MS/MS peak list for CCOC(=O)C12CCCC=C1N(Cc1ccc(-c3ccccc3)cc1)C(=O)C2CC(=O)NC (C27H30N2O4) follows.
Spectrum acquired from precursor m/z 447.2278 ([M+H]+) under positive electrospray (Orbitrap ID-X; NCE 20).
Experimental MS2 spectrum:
167.086[1.00] (C13H11+); 342.151[0.05] (C23H20NO2+); 373.193[0.02] (C24H25N2O2+); 388.193[0.11] (C25H26NO3+); 416.188[0.12] (C26H26NO4+); 447.230[0.10] (C27H31N2O4+)
